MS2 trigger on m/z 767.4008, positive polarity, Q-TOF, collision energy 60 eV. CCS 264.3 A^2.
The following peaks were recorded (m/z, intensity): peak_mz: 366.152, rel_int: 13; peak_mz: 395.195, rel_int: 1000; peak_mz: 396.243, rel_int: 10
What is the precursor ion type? [2M+Na]+
What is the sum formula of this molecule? C21H28N2O4
Annotated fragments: 395.195 C21H28N2NaO4+
